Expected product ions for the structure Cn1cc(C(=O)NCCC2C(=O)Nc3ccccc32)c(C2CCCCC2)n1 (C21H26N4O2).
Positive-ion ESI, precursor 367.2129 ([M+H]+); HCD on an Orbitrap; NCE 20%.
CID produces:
159.092 : 28% C10H11N2+
165.139 : 7% C10H17N2+
191.118 : 100% C11H15N2O+
203.082 : 3% C11H11N2O2+
367.212 : 5% C21H27N4O2+
